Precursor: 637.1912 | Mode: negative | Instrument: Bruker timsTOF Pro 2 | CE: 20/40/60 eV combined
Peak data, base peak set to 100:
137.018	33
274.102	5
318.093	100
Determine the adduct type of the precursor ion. [2M-H]-. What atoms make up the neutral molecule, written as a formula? C15H17N3O3S. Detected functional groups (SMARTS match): carboxylic acid, amide, pyrrolidine, imidazole, thiazole. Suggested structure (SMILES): OC(=O)C1CN(C(=O)c2cn3cc(C)nc3s2)CC1C1CC1.
